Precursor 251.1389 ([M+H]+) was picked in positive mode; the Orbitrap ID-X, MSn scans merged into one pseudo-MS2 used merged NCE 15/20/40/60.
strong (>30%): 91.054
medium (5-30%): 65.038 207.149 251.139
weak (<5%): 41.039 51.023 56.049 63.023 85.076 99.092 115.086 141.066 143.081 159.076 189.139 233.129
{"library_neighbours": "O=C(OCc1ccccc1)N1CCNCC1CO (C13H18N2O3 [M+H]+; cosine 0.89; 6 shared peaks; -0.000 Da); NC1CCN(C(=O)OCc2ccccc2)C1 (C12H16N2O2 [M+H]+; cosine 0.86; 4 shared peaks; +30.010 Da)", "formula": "C13H18N2O3", "fragments": "207.149 C12H19N2O+; 91.054 C7H7+; 65.038 C5H5+", "groups": "alcohol; secondary amine; carbamate; benzene ring; piperazine", "smiles": "O=C(OCc1ccccc1)N1CCNC(CO)C1"}
